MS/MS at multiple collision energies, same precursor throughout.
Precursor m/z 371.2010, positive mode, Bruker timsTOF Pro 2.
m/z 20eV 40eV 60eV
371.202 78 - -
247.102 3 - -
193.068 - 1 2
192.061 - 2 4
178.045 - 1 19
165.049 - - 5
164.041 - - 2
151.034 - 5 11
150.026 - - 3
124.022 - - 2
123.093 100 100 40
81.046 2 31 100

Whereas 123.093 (C7H11N2+) is the most intense fragment under gentle conditions, 81.046 (C4H5N2+) prevails under harsh ones.
Adduct: [M+H]+
Fragments: 178.045 C8H8N3S+, 151.034 C7H7N2S+, 123.093 C7H11N2+, 81.046 C4H5N2+
Formula: C19H26N6S
Smiles: c1sc2ncnc(N3CCCN(Cc4cnn(CCC)c4)CC3)c2c1C
Name: 1-{5-methylthieno[2,3-d]pyrimidin-4-yl}-4-[(1-propyl-1H-pyrazol-4-yl)methyl]-1,4-diazepane
